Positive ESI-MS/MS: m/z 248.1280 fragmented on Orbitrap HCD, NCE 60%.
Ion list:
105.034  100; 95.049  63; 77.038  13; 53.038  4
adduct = [M+H]+
formula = C14H17NO3
smiles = CC1(C(=O)O)CCN(C(=O)c2ccccc2)CC1
